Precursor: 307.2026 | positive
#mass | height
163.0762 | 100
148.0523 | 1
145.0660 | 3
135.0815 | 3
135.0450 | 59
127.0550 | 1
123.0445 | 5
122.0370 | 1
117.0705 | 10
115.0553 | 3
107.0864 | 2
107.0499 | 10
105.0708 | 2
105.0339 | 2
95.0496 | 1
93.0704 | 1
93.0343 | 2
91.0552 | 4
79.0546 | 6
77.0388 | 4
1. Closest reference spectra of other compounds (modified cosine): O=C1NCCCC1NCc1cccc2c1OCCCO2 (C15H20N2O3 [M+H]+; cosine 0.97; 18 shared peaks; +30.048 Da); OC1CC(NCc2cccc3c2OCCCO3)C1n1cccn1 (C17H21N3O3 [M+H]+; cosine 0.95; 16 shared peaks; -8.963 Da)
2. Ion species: [M+H]+
3. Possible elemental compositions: C15H31O4P (-2.2 ppm), C17H26N2O3 (+3.2 ppm), C17H26F4 (-5.7 ppm), C14H30N2O3S (-7.8 ppm); 15 CHNOPSFCl formulas within 10 ppm
4. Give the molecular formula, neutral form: C17H26N2O3
5. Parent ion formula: C17H27N2O3+
6. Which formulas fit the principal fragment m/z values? 163.0762 C10H11O2+, 135.0450 C8H7O2+, 123.0445 C7H7O2+, 117.0705 C9H9+, 107.0499 C7H7O+, 91.0552 C7H7+, 79.0546 C6H7+, 77.0388 C6H5+
7. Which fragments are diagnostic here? 91.0552 = benzyl/tropylium, 77.0388 = phenyl
8. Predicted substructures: amide; secondary amine; benzene ring
9. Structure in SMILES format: CC(C)C(NCc1cccc2c1OCCCO2)C(=O)N(C)C
10. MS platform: Bruker timsTOF Pro 2
11. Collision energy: 40 eV
12. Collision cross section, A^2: 171.6
